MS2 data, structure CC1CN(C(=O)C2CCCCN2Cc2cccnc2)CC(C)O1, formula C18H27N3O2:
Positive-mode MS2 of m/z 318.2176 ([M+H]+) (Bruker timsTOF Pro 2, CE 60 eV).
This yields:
65.0387; I=7
92.0499; I=100
175.1235; I=9
